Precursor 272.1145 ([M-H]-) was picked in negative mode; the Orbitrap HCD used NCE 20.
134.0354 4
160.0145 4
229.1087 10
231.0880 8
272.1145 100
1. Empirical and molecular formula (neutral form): C13H15N5O2
2. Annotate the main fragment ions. 231.0880 C11H11N4O2-; 134.0354 C6H4N3O-
3. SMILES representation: Cc1noc(-c2ccc(NC(=O)N3CCCC3)cn2)n1
